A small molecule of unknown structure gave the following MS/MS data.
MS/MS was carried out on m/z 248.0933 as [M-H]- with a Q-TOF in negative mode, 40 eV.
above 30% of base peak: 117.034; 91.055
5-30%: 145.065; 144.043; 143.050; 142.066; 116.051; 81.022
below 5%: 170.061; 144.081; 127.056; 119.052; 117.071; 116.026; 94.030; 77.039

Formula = C13H15NO4
Smiles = C1C(OC)CN1C(=O)Cc1cccc(C(=O)O)c1
Name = 3-[2-(3-methoxyazetidin-1-yl)-2-oxoethyl]benzoic acid
